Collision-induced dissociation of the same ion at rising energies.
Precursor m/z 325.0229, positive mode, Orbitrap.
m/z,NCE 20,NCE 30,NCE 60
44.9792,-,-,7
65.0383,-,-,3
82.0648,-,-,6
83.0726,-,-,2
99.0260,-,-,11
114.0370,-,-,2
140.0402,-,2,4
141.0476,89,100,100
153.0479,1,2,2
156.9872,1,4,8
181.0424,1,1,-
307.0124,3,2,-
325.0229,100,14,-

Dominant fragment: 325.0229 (C14H14ClN2OS2+) at low energy, 141.0476 (C6H9N2S+) at high energy.
1. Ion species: [M+H]+
2. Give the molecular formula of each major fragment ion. 141.0476 C6H9N2S+
3. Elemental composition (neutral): C14H13ClN2OS2
4. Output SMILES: O=C(CSc1ccc(Cl)cc1)Nc1nc2c(s1)CCC2
